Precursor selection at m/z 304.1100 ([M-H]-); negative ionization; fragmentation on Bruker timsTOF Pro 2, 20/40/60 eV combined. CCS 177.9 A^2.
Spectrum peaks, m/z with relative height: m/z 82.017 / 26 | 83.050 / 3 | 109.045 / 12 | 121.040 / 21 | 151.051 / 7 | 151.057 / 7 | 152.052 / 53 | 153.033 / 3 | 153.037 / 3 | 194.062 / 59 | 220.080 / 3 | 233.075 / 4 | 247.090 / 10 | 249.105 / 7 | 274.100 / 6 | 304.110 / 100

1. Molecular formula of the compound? C15H16FN3O3
2. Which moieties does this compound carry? amide, benzene ring, pyrazole, aryl fluoride
3. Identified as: 4-fluoro-3-methyl-N-[(3S,4S)-4-(1H-pyrazol-4-yloxy)oxolan-3-yl]benzamide
4. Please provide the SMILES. Cc1cc(C(=O)NC2COCC2Oc2cn[nH]c2)ccc1F
